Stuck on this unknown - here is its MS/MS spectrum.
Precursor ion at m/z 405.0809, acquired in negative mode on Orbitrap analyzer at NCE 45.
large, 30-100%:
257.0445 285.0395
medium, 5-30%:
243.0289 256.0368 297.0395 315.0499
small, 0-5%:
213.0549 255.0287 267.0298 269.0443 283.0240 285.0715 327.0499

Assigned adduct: [M-H]-. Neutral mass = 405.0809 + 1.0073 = 406.0882 Da.
114 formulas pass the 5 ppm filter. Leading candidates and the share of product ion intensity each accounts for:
C12H15FN6O9 -0.7 ppm, 100%
C11H21F2N4O6PS -1.4 ppm, 100%
C19H18O10 -4.5 ppm, 98%
Coverage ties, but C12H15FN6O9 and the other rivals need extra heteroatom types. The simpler C19H18O10 is right (-4.5 ppm; RDBE 11).
Consistent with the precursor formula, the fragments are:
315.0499 C16H11O7-, loss of C3H6O3
297.0395 C16H9O6-, loss of C3H8O4
285.0395 C15H9O6-, loss of C4H8O4
257.0445 C14H9O5-, loss of C5H8O5
256.0368 C14H8O5-, loss of C5H9O5
255.0287 C14H7O5-, loss of C5H10O5
243.0289 C13H7O5-, loss of an anhydrohexose (C6H10O5)
Pieces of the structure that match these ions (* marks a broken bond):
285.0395 *C(O)C(*)c1c(O)cc2oc3ccc(O)cc3c(=O)c2c1O
257.0445 *C(*)c1c(O)cc2oc3ccc(O)cc3c(=O)c2c1O
256.0368 *C(*)c1c(O)cc2oc3ccc(O)cc3c(=O)c2c1O
255.0287 *C(*)c1c(O)cc2oc3ccc(O)cc3c(=O)c2c1O
Biosynthetic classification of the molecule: Shikimates and Phenylpropanoids; Xanthones
Family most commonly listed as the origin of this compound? Hypericaceae
Final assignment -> Neolancerin, C19H18O10, O=c1c2cc(O)ccc2oc2cc(O)c(C3OC(CO)C(O)C(O)C3O)c(O)c12
